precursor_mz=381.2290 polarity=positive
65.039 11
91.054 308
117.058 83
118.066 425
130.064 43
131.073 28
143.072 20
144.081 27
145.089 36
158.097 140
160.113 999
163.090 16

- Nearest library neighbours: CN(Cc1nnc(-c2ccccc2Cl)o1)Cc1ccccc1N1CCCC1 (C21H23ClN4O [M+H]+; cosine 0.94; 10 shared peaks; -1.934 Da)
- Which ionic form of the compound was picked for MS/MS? [M+H]+
- Proposed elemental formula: C22H28N4O2
- Identify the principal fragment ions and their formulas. 160.113 C11H14N+, 158.097 C11H12N+, 118.066 C8H8N+, 117.058 C8H7N+, 91.054 C7H7+
- Report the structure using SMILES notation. CN(Cc1ccccc1N1CCCC1)C(=O)c1cc(N2CCOCC2)ccn1
- Identify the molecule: N-methyl-4-(morpholin-4-yl)-N-{[2-(pyrrolidin-1-yl)phenyl]methyl}pyridine-2-carboxamide
- Which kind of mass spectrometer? Bruker timsTOF Pro 2
- Collision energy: 60 eV
- Collision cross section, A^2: 196.3
